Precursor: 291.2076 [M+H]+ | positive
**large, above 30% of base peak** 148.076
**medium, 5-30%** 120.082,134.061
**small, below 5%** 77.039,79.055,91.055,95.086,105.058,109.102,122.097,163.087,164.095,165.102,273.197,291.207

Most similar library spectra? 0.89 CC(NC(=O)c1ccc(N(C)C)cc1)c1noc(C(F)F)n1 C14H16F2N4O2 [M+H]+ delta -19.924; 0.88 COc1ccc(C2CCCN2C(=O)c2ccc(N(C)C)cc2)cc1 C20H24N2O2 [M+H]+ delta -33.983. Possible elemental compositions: C10H26N8S (+0.7 ppm), C17H26N2O2 (+3.1 ppm), C16H31ClO2 (-3.2 ppm), C10H23FN8O (+8.4 ppm), C14H30N2O2S (-8.5 ppm); 9 CHNOPSFCl formulas within 10 ppm. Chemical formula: C17H26N2O2. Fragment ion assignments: 163.087 C9H11N2O+, 148.076 C9H10NO+, 134.061 C8H8NO+, 120.082 C8H10N+. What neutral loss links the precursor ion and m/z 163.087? C8H16O. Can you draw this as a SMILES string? CN(C)c1ccc(C(=O)NCC(C)(O)C2CCCC2)cc1. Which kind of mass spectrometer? Bruker timsTOF Pro 2. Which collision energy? 40 eV. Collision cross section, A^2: 174.4.
